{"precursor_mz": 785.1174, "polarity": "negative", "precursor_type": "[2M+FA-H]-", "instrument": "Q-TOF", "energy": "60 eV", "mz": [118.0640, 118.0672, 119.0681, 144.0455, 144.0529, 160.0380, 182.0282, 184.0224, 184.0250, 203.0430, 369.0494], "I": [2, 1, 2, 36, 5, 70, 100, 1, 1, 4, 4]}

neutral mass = 370.0599
precursor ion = C33H27F6N4O8S2-
formula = C16H13F3N2O3S
rdbe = 10
smiles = S1(=O)(=O)CC(NC(=O)Nc2ccc(C(F)(F)F)cc2)c2ccccc21
name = 3-(1,1-dioxo-2,3-dihydro-1lambda6-benzothiophen-3-yl)-1-[4-(trifluoromethyl)phenyl]urea
